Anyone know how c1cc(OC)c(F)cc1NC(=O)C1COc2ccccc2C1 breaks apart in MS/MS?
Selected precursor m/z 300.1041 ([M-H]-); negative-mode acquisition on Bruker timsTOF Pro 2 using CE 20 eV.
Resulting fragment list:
147.0452	100	C9H7O2-
285.0811	16	C16H12FNO3-
300.1044	7	C17H15FNO3-
119.0505	6	C8H7O-
125.0285	3	C6H4FNO-
138.0361	3	C7H5FNO-
152.0150	3	C7H3FNO2-
CCS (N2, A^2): 172.6
